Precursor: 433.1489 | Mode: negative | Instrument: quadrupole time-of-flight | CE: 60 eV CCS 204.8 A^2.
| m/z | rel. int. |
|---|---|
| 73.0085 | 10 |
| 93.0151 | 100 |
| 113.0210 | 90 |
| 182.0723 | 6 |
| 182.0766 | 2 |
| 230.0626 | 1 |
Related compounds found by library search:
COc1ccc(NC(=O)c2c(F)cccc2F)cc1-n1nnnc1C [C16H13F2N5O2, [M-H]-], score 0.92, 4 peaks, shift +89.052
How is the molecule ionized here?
[M-H]-
Which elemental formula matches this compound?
C23H25ClF2N2O2
Inferred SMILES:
C1CN(C(=O)c2ccc(F)cc2F)CCC1C(=O)Nc1c(CC)ccc(Cl)c1CC
Chemical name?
N-(3-chloro-2,6-diethylphenyl)-1-(2,4-difluorobenzoyl)piperidine-4-carboxamide
